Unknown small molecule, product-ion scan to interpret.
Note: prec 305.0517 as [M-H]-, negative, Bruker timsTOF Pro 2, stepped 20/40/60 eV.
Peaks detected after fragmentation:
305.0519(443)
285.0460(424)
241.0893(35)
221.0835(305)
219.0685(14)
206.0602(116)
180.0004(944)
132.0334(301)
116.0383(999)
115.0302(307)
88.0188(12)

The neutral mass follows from [M-H]- as 305.0517 + 1.0073 = 306.0590 Da.
formula_candidates=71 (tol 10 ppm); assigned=C13H11FN4O2S; error=+1.0 ppm; rdbe=10
Assigned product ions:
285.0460 C13H9N4O2S-, loss of hydrogen fluoride (FH)
180.0004 C7H4N2O2S-, loss of C6H6FN2
116.0383 C7H4N2-, loss of C6H6FN2O2S
115.0302 C7H3N2-, loss of C6H7FN2O2S
Fragment-to-structure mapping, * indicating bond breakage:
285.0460 *c1cccnc1N(C)S(=O)(=O)c1c[nH]c2ncccc12
180.0004 *S(=O)(=O)c1c[nH]c2ncccc12
116.0383 *c1c[nH]c2ncccc12
115.0302 *c1c[nH]c2ncccc12
It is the C13H11FN4O2S compound drawn as CN(c1ncccc1F)S(=O)(=O)c1c[nH]c2ncccc12.
